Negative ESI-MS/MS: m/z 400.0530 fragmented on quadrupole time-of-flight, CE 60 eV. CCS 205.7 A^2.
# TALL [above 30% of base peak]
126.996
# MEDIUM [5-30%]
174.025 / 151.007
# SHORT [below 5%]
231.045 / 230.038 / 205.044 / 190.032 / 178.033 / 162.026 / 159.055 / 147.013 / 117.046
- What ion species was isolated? [M-H]-
- Major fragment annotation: 126.996 C6H4ClO-
- Fragment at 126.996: C6H4ClO-
- Single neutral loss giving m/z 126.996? C13H11N3O2S
- Best-fit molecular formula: C19H16ClN3O3S
- Annotated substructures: amide; benzene ring; thiazole; aryl chloride
- Proposed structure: CC(=O)Nc1ccc(-c2csc(NC(=O)COc3ccc(Cl)cc3)n2)cc1
